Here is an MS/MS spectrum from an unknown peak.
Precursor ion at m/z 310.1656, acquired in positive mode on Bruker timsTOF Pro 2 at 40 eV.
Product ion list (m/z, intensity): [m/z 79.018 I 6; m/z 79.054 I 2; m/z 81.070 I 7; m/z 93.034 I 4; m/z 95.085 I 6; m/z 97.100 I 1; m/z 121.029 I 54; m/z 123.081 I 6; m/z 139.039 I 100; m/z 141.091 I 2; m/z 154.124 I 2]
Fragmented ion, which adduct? [M+H]+
Neutral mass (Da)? 309.1576
What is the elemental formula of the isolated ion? C16H24NO5+
Fragment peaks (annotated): 139.039 C7H7O3+, 121.029 C7H5O2+, 95.085 C7H11+, 81.070 C6H9+, 79.018 C5H3O+
Give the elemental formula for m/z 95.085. C7H11+
Single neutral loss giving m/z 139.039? C9H17NO2
Proposed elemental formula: C16H23NO5
double_bond_equivalents: 6
Substructures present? carboxylic acid, amide, furan
Give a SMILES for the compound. Cc1oc(CN(C)C(=O)CCC2CCC(C)O2)cc1C(=O)O
